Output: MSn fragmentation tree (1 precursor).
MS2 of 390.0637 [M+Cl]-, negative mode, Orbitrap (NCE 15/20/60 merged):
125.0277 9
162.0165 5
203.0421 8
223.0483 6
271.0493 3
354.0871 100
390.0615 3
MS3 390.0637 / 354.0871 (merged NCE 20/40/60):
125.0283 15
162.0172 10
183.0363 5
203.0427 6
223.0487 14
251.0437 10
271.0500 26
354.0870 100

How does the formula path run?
C16H13ClF4N3O2-, minus ClH gives C16H12F4N3O2-
- Formula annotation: C16H13F4N3O2
- Assigned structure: C1(N)(C(=O)Nc2ccc(Oc3ccc(C(F)(F)F)cn3)c(F)c2)CC1
